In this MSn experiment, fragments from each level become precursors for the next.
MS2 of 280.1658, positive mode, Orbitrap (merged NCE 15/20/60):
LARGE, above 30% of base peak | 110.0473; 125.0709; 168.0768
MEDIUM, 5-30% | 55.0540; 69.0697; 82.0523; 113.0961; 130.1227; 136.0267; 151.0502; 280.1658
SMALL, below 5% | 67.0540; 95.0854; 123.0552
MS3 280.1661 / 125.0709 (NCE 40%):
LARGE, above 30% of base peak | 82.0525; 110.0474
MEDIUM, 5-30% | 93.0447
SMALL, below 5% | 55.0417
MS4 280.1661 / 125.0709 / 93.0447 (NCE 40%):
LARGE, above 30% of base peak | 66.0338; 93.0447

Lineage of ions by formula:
C14H22N3O3+, minus C8H13NO2 gives C6H9N2O+, minus CH4O gives C5H5N2+
{"adduct": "[M+H]+", "formula": "C14H21N3O3", "smiles": "CCC1(NC(=O)Nc2cccnc2OC)CCOCC1"}
